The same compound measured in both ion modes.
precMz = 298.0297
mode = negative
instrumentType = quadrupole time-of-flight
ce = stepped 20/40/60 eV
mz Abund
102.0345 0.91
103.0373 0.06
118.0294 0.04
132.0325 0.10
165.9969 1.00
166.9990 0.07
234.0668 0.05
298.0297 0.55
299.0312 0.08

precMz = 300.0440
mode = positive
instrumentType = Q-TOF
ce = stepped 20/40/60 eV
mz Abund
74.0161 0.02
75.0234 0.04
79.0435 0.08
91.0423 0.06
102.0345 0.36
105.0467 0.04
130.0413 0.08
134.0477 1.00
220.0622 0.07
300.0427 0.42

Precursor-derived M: 299.0370 from 298.0297 as [M-H]-, 299.0367 from 300.0440 as [M+H]+.
Question: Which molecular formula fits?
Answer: C14H9N3O3S
Question: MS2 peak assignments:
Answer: from the [M+H]+ precursor, 134.0477 C7H6N2O+, 102.0345 C7H4N+, 91.0423 C6H5N+, 75.0234 C6H3+
Question: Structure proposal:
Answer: c1(C#N)cccc(S(=O)(=O)Nc2noc3ccccc23)c1
Question: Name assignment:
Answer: N-(1,2-benzoxazol-3-yl)-3-cyanobenzene-1-sulfonamide
